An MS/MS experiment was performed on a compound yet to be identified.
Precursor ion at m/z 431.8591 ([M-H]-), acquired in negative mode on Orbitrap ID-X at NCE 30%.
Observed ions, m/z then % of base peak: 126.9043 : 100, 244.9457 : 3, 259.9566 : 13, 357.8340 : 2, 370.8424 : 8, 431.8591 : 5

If [M-H]- is correct, the neutral compound is 431.8591 + 1.0073 = 432.8664 Da.
Allowing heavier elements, C9H9I2NO3 fits at -1.9 ppm (RDBE 5).
Here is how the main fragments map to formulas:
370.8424 C8H5I2O-, loss of CH3NO2
259.9566 C8H7INO-, loss of CHIO2
244.9457 C8H6IO-, loss of CH2INO2
126.9043 I-, loss of C9H8INO3; iodide
Bond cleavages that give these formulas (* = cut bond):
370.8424 *C(*)Cc1cc(I)c(O)c(I)c1
Which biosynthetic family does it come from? Amino acids and Peptides > Small peptides > Aminoacids
Reported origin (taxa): Homo sapiens
So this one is 3,5-Diiodo-L-tyrosine, C9H9I2NO3, with SMILES NC(Cc1cc(I)c(O)c(I)c1)C(=O)O.
